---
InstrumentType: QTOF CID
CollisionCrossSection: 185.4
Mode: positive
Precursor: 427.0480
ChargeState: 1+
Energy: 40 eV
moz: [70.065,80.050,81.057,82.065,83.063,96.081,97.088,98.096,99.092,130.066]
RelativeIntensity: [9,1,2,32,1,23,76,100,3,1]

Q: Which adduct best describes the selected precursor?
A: [M+H]+
Q: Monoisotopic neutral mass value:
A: 426.0413
Q: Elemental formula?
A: C18H20BrFN2O2S
Q: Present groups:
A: tertiary amine; aniline nitrogen; sulfonamide; benzene ring; piperidine; aryl fluoride; aryl bromide
Q: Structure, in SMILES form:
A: C1CN(C)CCC1N(c1ccc(Br)cc1)S(=O)(=O)c1cccc(F)c1
